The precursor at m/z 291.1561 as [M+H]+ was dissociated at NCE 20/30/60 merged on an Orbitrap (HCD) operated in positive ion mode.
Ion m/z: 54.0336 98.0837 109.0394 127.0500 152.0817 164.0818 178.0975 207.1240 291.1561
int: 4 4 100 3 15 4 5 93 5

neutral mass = 290.1491
precursor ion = C13H19N6O2+
fragments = 207.1240 C10H15N4O+, 178.0975 C9H12N3O+, 164.0818 C8H10N3O+, 152.0817 C7H10N3O+, 109.0394 C5H5N2O+, 98.0837 C5H10N2+, 54.0336 C3H4N+
formula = C13H18N6O2
rdbe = 8
smiles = Cc1nc(CN2CCN(C(=O)c3ccnn3C)CC2)no1
